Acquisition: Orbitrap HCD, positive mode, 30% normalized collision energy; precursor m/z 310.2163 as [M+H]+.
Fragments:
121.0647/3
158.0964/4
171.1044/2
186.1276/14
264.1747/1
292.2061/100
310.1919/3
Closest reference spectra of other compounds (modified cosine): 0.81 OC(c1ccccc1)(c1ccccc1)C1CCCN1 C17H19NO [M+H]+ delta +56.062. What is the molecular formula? C21H27NO. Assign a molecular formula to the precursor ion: C21H28NO+. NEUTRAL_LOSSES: H2O (water) to 292.2061. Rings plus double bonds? 9. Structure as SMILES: N1CCCC1C(O)(c1cc(C)cc(C)c1)c1cc(C)cc(C)c1.
